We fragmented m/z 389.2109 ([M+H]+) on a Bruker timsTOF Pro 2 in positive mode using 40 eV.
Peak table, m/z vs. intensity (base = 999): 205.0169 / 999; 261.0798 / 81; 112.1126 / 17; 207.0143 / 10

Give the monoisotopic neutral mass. 388.2030
Which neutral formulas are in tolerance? C21H29ClN4O (+1.6 ppm), C19H28N6OS (-2.3 ppm), C11H27ClF2N10O (+2.7 ppm), C17H33N4O2PS (-6.6 ppm); 79 CHNOPSFCl formulas within 10 ppm
Molecular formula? C21H29ClN4O
For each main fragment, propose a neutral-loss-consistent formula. 261.0798 C14H14ClN2O+, 205.0169 C10H6ClN2O+
Predicted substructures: amide; secondary amine; benzene ring; piperidine; pyrazole; aryl chloride
Structure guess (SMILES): CC(C)(C)n1cc(C(=O)NCCC2CCCNC2)c(-c2ccccc2Cl)n1
Identify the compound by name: 1-tert-butyl-3-(2-chlorophenyl)-N-[2-(piperidin-3-yl)ethyl]-1H-pyrazole-4-carboxamide
